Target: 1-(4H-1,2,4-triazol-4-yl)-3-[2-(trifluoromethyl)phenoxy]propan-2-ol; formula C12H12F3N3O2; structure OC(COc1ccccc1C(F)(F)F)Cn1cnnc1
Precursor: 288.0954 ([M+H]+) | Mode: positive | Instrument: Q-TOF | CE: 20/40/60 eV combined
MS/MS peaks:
'288.0958': 100 <C12H13F3N3O2+>
'248.0832': 8 <C12H11FN3O2+>
'179.0509': 42 <C10H8FO2+>
'159.0446': 28
'149.0402': 12
'143.0304': 7 <C7H5F2O+>
'131.0496': 19 <C9H7O+>
'127.0358': 12 <C7H5F2+>
'121.0288': 8
'103.0545': 10 <C8H7+>
'82.0400': 6 <C3H4N3+>
'70.0400': 61 <C2H4N3+>
Ion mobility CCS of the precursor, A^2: 155.7
